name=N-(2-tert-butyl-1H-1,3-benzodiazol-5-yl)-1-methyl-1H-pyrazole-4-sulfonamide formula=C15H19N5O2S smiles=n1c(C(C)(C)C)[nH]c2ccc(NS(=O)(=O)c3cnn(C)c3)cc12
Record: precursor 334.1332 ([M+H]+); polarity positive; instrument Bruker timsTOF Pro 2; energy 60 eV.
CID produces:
105.045;3, 106.053;4, 132.056;4 C7H6N3+, 132.069;3, 133.064;6, 147.092;13, 159.080;18, 173.096;18, 174.103;100 C10H12N3+, 189.127;16.
Collision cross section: 186.1
